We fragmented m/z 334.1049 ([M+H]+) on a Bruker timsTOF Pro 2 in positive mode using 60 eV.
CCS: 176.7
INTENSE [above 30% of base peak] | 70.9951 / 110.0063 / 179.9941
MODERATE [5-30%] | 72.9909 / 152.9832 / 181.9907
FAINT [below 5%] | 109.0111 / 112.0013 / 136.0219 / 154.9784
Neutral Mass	333.0970
Precursor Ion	C16H20N3OS2+
Fragments	179.9941 C8H6NS2+, 136.0219 C7H6NS+, 110.0063 C5H4NS+
Formula	C16H19N3OS2
Rdbe	9
Groups	amide; tertiary amine; pyrrolidine; thiophene; thiazole
Smiles	O=C(NC1CC1)C1CCCN1Cc1csc(-c2ccsc2)n1
Name	N-cyclopropyl-1-{[2-(thiophen-3-yl)-1,3-thiazol-4-yl]methyl}pyrrolidine-2-carboxamide
